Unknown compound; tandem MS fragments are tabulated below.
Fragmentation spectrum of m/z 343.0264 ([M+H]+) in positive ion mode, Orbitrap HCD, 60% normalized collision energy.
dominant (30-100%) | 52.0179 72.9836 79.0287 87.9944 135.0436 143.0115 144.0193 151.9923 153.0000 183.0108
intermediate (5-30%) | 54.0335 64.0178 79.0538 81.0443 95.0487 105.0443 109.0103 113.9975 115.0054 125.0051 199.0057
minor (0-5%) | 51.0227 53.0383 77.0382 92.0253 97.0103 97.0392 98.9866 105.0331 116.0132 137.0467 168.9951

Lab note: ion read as [M+H]+, so M = 343.0264 - 1.0073 = 342.0191 Da.
Considering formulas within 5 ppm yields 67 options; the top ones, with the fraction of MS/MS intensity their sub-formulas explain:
C12H11ClN4O4S +0.5 ppm, 100%
C11H11N4O5PS +1.0 ppm, 100%
C9H13F2N4O2PS2 +1.6 ppm, 88%
C10H7FN6O5S +2.5 ppm, 92%
Equally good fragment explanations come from C12H11ClN4O4S and C11H11N4O5PS. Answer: C12H11ClN4O4S, with +0.5 ppm error and RDBE 9.
Fragment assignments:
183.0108 C8H7O3S+, loss of C4H5ClN4O
143.0115 C4H4ClN4+, loss of C8H8O4S
135.0436 C8H7O2+, loss of C4H5ClN4O2S
115.0054 C4H4ClN2+, loss of C8H8N2O4S
95.0487 C6H7O+, loss of C6H5ClN4O3S
79.0538 C6H7+, loss of C6H5ClN4O4S
79.0287 C4H3N2+, loss of C8H9ClN2O4S
Likely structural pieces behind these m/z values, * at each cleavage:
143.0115 *NNc1ccc(Cl)nn1
135.0436 *c1ccccc1C(=O)OC
115.0054 *c1ccc(Cl)nn1
79.0538 *c1ccccc1*
Annotation: COC(=O)c1ccccc1S(=O)(=O)NNc1ccc(Cl)nn1, C12H11ClN4O4S
